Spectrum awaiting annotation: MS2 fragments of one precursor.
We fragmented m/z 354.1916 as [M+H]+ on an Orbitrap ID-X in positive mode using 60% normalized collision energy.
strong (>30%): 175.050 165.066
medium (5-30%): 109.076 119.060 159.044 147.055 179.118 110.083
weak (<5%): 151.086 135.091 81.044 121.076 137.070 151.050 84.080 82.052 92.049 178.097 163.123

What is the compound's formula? C19H23N5O2
Proposed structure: CCn1cc(C2CCN(C(=O)c3ccc4[nH]c(=O)n(C)c4c3)CC2)cn1
